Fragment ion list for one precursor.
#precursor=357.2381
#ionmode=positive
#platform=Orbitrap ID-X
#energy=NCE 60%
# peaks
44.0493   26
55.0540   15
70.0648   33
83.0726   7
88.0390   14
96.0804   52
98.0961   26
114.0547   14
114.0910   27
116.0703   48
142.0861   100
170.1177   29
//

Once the [M+H]+ adduct is accounted for, M = 357.2381 - 1.0073 = 356.2308 Da.
Within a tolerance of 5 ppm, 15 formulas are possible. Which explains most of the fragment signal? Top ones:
C18H32N2O5 -0.8 ppm, 100%
C12H33N6O4P +2.1 ppm, 50%
C11H32N8O3S -2.8 ppm, 50%
C11H29FN8O4 +3.5 ppm, 50%
Formula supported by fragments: C18H32N2O5, -0.8 ppm, RDBE 4.
MS2 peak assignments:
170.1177 C9H16NO2+, loss of C9H17NO3
142.0861 C7H12NO2+, loss of C11H21NO3
116.0703 C5H10NO2+, loss of C13H23NO3
96.0804 C6H10N+, loss of C12H23NO5
70.0648 C4H8N+, loss of C14H25NO5
Note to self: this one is CC(C)(C)OC(=O)NC1CC(OC2CCN(CC(=O)OCC)CC2)C1, C18H32N2O5.
Be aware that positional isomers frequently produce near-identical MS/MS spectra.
